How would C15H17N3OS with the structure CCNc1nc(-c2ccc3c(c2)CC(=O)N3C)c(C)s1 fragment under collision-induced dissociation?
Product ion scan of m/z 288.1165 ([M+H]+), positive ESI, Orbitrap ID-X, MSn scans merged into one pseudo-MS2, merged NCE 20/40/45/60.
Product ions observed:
288.1166 | 100 <C15H18N3OS+>; 259.0774 | 78 <C13H13N3OS+>; 226.0976 | 38; 203.0400 | 20; 174.0373 | 16 <C10H8NS+>; 216.0481 | 13 <C12H10NOS+>
